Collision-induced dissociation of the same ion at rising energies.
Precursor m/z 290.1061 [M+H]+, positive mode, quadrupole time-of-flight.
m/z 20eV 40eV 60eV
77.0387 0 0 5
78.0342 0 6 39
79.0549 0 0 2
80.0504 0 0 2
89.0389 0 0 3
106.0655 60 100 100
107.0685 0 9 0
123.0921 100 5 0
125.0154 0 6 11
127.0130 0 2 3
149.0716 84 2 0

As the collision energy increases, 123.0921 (C7H11N2+) gives way to 106.0655 (C7H8N+) as the dominant ion.
fragments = 149.0716 C8H9N2O+; 125.0154 C7H6Cl+; 123.0921 C7H11N2+; 106.0655 C7H8N+; 78.0342 C5H4N+
formula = C15H16ClN3O
smiles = CC(NC(=O)NCc1ccc(Cl)cc1)c1ccccn1
